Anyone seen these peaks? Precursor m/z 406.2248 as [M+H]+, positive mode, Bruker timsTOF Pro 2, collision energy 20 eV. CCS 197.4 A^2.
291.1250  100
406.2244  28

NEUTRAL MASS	405.2165
CANDIDATE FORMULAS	C23H27N5O2 (+2.6 ppm), C15H32ClN9S (-3.6 ppm), C14H33ClFN5O5 (+5.2 ppm), C16H32N5O5P (+8.4 ppm); 66 CHNOPSFCl formulas within 10 ppm
FORMULA	C23H27N5O2
NAME	4-(2,6-dimethylmorpholine-4-carbonyl)-N-{[3-methyl-4-(1H-1,2,4-triazol-1-yl)phenyl]methyl}aniline
SMILES	Cc1cc(CNc2ccc(C(=O)N3CC(C)OC(C)C3)cc2)ccc1-n1cncn1
